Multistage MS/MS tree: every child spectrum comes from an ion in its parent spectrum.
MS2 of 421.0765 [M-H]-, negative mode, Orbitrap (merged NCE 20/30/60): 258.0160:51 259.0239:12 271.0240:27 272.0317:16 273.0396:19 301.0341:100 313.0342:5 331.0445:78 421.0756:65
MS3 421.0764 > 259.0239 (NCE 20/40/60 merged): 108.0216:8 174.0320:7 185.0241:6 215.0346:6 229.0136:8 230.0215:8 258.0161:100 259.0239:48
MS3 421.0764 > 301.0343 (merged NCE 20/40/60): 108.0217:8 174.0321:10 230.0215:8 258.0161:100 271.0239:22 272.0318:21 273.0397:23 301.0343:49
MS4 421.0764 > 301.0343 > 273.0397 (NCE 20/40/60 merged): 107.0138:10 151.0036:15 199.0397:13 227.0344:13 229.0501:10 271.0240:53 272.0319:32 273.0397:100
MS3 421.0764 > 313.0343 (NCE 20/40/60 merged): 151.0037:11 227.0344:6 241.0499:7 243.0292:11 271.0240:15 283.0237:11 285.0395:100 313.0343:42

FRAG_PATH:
C19H17O11- -(C6H10O5)-> C13H7O6-
C19H17O11- -(C4H8O4)-> C15H9O7- -(CO)-> C14H9O6-
C19H17O11- -(C3H8O4)-> C16H9O7-
1. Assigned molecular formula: C19H18O11
2. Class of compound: Benzopyrans / 1-benzopyrans
3. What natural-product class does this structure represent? Shikimates and Phenylpropanoids / Xanthones
4. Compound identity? Isomangiferin
5. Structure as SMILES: O=c1c2cc(O)c(O)cc2oc2c(C3OC(CO)C(O)C(O)C3O)c(O)cc(O)c12
